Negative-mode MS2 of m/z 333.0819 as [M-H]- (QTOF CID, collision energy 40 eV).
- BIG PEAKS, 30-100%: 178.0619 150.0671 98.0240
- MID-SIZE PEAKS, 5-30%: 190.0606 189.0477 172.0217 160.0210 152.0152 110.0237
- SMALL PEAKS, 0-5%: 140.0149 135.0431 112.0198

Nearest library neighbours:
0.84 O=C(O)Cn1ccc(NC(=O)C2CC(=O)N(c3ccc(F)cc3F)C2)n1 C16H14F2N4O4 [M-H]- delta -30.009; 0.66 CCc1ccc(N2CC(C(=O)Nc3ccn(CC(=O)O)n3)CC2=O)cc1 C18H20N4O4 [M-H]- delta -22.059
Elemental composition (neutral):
C12H13F3N4O4
Which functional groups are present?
carboxylic acid; amide; lactam; pyrazole; trifluoromethyl
Give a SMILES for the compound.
O=C(O)Cn1ccc(NC(=O)C2CC(=O)N(CC(F)(F)F)C2)n1
